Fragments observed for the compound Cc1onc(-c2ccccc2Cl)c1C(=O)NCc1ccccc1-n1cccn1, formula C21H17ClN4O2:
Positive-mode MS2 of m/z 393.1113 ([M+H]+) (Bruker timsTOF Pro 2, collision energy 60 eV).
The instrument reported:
{"masses": [77.040, 103.055, 111.000, 114.035, 115.042, 117.058, 123.000, 123.999, 128.057, 130.066, 140.050, 150.011, 156.069, 157.076, 178.006],
 "heights": [5, 16, 16, 3, 2, 29, 19, 2, 6, 100, 4, 76, 9, 34, 77]}
CCS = 187.9
